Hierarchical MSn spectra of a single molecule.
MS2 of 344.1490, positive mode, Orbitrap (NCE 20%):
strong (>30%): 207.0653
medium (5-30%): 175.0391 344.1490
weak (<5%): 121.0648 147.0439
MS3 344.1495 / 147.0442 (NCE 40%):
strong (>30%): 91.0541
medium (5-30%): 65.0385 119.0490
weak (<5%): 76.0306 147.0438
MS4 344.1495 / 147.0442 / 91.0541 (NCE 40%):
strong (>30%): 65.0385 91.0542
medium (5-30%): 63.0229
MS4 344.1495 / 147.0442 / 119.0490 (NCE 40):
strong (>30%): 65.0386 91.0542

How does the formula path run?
C19H22NO5+, minus C10H15NO3 gives C9H7O2+, minus C2O2 gives C7H7+
C19H22NO5+, minus C10H15NO3 gives C9H7O2+, minus CO gives C8H7O+
Adduct: [M+H]+
Formula: C19H21NO5
Smiles: c1cc(O)ccc1CCNC(=O)C=Cc1cc(OC)c(O)c(OC)c1
Name: N-Trans-Sinapoyltyramine
